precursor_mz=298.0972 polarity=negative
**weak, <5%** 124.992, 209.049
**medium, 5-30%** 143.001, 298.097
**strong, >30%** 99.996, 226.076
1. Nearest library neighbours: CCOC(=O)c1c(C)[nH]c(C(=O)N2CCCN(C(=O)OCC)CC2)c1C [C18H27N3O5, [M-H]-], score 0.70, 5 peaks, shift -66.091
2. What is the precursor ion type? [M-H]-
3. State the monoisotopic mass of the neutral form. 299.1037
4. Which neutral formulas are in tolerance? C13H18ClN3O3 (+2.7 ppm), C9H16F3N5OS (+5.7 ppm), C8H16ClF2N7O (-9.4 ppm); 33 CHNOPSFCl formulas within 10 ppm
5. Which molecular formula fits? C13H18ClN3O3
6. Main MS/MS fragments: 226.076 C10H13ClN3O-; 143.001 C5H4ClN2O-; 99.996 C4H3ClN-
7. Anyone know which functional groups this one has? amide, carbamate, piperidine, aryl chloride
8. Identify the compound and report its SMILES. CCOC(=O)N1CCC(NC(=O)c2cc(Cl)c[nH]2)CC1
9. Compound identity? ethyl 4-(4-chloro-1H-pyrrole-2-amido)piperidine-1-carboxylate
10. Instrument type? Bruker timsTOF Pro 2
11. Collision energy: 40 eV
12. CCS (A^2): 178.1
